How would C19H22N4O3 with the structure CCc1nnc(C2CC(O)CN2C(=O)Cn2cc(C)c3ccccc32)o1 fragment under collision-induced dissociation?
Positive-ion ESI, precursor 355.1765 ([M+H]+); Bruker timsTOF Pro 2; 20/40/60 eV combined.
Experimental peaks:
115.055  3 [C9H7+]
128.052  3 [C9H6N+]
143.074  6 [C10H9N+]
144.082  100 [C10H10N+]
196.109  11 [C9H14N3O2+]
257.129  2 [C15H17N2O2+]
355.177  16 [C19H23N4O3+]
